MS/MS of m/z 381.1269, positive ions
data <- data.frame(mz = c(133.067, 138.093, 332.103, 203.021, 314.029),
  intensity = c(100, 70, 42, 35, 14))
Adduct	[M+H]+
Neutral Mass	380.1195
Formula	C21H20N2O3S
Fragments	138.093 C8H12NO+
Rdbe	13
Name	2-(3,4-dihydro-2H-1-benzopyran-4-yl)-N-{3-[(1,3-thiazol-4-yl)methoxy]phenyl}acetamide
Smiles	O=C(CC1CCOc2ccccc21)Nc1cccc(OCc2cscn2)c1
Instrument	Bruker timsTOF Pro 2
Collision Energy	stepped 40/60 eV
Ccs	265.7
